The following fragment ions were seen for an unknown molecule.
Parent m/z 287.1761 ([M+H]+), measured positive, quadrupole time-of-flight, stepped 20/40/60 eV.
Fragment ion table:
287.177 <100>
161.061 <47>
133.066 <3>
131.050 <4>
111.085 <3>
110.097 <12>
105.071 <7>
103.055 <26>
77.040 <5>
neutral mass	286.1681
precursor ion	C17H23N2O2+
fragments	161.061 C10H9O2+, 110.097 C7H12N+, 103.055 C8H7+
diagnostic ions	77.040 = phenyl
formula	C17H22N2O2
rdbe	8
groups	amide; secondary amine; benzene ring; pyrrolidine
smiles	O=C(NC12CCCC1NCC2)c1cccc2c1CCOC2
name	N-{octahydrocyclopenta[b]pyrrol-3a-yl}-3,4-dihydro-1H-2-benzopyran-5-carboxamide
